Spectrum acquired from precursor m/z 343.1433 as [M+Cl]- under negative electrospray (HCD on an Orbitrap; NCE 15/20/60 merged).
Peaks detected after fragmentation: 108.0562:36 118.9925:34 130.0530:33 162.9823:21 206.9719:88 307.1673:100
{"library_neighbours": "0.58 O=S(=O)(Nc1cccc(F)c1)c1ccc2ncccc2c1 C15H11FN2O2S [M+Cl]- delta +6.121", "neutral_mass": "308.1749", "formula": "C17H20N6", "fragments": "307.1673 C17H19N6-; 130.0530 C8H6N2-; 108.0562 C5H6N3-", "smiles": "n1c(N2CCN(Cc3nc4ccccc4[nH]3)CC2)ccnc1C"}
